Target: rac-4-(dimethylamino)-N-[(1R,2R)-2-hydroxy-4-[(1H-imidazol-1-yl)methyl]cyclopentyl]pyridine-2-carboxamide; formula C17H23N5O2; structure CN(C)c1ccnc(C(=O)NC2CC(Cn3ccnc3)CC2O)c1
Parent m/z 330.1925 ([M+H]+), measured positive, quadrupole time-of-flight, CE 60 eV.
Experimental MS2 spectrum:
121.076 100 C7H9N2+
106.053 24 C6H6N2+
79.042 13 C5H5N+
94.065 11 C6H8N+
148.088 8 C8H10N3+
81.057 8 C5H7N+
93.058 8 C6H7N+
77.039 7 C6H5+
95.060 5 C5H7N2+
69.044 4 C3H5N2+
104.049 3 C7H6N+
67.054 3 C5H7+
CCS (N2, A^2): 187.5
